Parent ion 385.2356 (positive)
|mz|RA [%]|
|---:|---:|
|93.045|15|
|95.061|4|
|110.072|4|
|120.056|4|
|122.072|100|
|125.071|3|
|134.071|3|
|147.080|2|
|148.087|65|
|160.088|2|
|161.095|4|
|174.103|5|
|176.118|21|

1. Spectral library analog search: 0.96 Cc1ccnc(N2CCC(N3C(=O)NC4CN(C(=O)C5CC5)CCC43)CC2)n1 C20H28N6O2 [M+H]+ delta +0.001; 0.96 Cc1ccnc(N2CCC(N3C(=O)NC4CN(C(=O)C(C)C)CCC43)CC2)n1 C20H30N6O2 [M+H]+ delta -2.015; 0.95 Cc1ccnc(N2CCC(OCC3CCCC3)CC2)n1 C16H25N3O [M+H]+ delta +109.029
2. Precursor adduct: [M+H]+
3. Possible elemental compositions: C20H28N6O2 (+2.5 ppm), C25H30F2O (+4.8 ppm), C16H34ClFN4O3 (-5.3 ppm); 53 CHNOPSFCl formulas within 10 ppm
4. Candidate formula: C20H28N6O2
5. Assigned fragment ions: 176.118 C10H14N3+, 174.103 C10H12N3+, 148.087 C8H10N3+, 122.072 C6H8N3+, 120.056 C6H6N3+, 110.072 C5H8N3+, 95.061 C5H7N2+, 93.045 C5H5N2+
6. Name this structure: 5-cyclopropanecarbonyl-1-[1-(5-methylpyrimidin-2-yl)piperidin-4-yl]-octahydro-1H-imidazo[4,5-c]pyridin-2-one
7. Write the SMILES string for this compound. Cc1cnc(N2CCC(N3C(=O)NC4CN(C(=O)C5CC5)CCC43)CC2)nc1
8. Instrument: Bruker timsTOF Pro 2
9. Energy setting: 60 eV
10. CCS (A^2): 180.0
